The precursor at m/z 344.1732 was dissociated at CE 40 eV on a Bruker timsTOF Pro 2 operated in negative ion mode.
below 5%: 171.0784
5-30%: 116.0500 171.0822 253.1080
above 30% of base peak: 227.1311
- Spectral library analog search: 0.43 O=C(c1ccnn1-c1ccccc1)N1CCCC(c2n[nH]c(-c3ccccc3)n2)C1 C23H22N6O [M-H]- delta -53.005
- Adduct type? [M+HCOO]-
- What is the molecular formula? C16H21N5O
- Assign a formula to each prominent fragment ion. 253.1080 C14H13N4O-, 227.1311 C13H15N4-
- Detected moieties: urea; benzene ring
- Structure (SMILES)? CCNC(=O)NC1CCc2nnc(Cc3ccccc3)n2C1
